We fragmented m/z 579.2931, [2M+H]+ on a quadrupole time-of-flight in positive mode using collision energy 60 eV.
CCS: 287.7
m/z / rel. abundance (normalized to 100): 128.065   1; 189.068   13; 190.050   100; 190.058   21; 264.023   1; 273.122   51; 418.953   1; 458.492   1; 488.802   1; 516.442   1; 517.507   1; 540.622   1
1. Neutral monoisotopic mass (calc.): 289.1426
2. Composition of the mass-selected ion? C30H39N6O6+
3. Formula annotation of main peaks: 273.122 C15H17N2O3+; 190.050 C10H8NO3+
4. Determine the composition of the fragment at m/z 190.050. C10H8NO3+
5. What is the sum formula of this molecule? C15H19N3O3
6. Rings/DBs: 8
7. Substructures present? amide; primary amine; carbamate; benzene ring
8. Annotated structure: NCC(NC(=O)c1ccc(N2CCOC2=O)cc1)C1CC1
